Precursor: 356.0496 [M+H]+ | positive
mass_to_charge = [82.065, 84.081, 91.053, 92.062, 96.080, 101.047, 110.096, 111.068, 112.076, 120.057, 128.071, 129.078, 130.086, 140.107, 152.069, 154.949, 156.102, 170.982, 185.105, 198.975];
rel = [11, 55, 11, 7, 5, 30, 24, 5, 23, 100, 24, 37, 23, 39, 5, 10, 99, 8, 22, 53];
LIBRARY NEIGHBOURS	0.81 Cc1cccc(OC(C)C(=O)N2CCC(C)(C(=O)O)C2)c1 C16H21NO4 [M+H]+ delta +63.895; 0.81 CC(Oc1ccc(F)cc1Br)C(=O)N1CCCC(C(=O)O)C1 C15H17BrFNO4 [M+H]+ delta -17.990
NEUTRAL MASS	355.0419
FORMULA	C15H18BrNO4
FRAGMENTS	198.975 C8H8BrO+; 156.102 C8H14NO2+; 140.107 C8H14NO+; 120.057 C8H8O+; 84.081 C5H10N+
RDBE	7
SMILES	CC(Oc1cccc(Br)c1)C(=O)N1CCC(C)(C(=O)O)C1
INSTRUMENT	Bruker timsTOF Pro 2
COLLISION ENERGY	40 eV
CCS	174.1
